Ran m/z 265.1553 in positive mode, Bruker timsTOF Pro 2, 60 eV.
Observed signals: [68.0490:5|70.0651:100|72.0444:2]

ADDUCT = [M+H]+
FORMULA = C14H20N2O3
PRECURSOR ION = C14H21N2O3+
DIAGNOSTIC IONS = 70.0651 = pyrrolinium (proline/pyrrolidine immonium)
SMILES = COc1ccccc1OCCNC(=O)C1CCCN1
